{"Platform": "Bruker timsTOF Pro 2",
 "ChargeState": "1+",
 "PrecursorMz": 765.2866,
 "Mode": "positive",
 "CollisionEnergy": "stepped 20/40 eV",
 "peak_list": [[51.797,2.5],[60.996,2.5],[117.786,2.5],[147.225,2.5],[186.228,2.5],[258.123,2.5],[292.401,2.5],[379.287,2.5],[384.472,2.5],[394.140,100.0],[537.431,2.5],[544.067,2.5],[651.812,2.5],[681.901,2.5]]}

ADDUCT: [2M+Na]+
FORMULA: C19H21N3O5
RDBE: 11
SMILES: CC(=O)N(CC(=O)O)CC1CN(C(=O)c2ccc3ncccc3c2)CCO1
